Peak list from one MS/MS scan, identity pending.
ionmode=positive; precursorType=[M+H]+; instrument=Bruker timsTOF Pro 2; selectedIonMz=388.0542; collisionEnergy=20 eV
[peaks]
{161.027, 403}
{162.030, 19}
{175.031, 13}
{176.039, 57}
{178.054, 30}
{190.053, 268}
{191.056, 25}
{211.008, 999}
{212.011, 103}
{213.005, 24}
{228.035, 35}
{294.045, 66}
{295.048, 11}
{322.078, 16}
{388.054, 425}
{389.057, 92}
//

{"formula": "C17H19Cl2NO3S", "smiles": "O=C(CC1CCS(=O)(=O)C1)N1CC=C(c2ccc(Cl)c(Cl)c2)CC1"}
